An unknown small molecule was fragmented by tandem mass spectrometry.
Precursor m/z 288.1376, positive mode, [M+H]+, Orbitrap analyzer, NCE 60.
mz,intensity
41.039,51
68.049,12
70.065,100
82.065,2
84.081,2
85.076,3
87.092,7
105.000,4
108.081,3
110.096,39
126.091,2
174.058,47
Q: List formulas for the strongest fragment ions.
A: 174.058 C7H12NO2S+, 110.096 C7H12N+, 108.081 C7H10N+, 105.000 C3H5O2S+, 87.092 C4H11N2+, 70.065 C4H8N+, 68.049 C4H6N+, 41.039 C3H5+
Q: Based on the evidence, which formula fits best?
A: C12H21N3O3S
Q: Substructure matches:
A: amide; secondary amine; sulfonamide; piperazine; pyrrolidine
Q: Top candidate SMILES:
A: O=C(C1CCCN1S(=O)(=O)C1CC1)N1CCNCC1
